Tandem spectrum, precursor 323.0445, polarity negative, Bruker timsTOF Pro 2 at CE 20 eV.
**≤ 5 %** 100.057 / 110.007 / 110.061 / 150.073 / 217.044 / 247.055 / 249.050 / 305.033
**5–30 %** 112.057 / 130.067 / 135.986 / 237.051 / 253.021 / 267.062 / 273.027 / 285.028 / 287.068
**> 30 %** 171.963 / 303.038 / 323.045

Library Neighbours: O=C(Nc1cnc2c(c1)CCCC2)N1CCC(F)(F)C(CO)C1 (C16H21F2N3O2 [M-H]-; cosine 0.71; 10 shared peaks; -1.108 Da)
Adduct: [M-H]-
Candidate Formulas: C13H13FN4OS2 (+0.9 ppm), C12H15ClF2N2O2S (+2.1 ppm), C8H11F2N6O4P (-9.2 ppm); 100 CHNOPSFCl formulas within 10 ppm
Formula: C12H15ClF2N2O2S
Fragments: 303.038 C12H13ClFN2O2S-; 287.068 C12H13F2N2O2S-; 171.963 C6H3ClNOS-
Smiles: c1(Cl)ccc(CNC(=O)N2CCC(F)(F)C(CO)C2)s1
Name: N-[(5-chlorothiophen-2-yl)methyl]-4,4-difluoro-3-(hydroxymethyl)piperidine-1-carboxamide
